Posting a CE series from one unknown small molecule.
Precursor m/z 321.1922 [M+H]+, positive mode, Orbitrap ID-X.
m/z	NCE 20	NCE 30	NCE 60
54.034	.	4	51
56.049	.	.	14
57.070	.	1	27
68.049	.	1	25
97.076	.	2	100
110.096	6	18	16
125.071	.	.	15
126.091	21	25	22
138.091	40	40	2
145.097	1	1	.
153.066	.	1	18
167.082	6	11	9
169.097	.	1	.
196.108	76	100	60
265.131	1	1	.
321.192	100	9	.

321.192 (C16H25N4O3+) is most intense at low collision energy but is overtaken by 97.076 (C5H9N2+) at high collision energy.
fragments: 196.108 C9H14N3O2+; 167.082 C8H11N2O2+; 153.066 C7H9N2O2+; 138.091 C8H12NO+; 126.091 C7H12NO+; 125.071 C6H9N2O+; 110.096 C7H12N+; 97.076 C5H9N2+
formula: C16H24N4O3
smiles: CCN1C(=O)C2CN(Cc3nc(C(C)(C)C)co3)CCN2C1=O
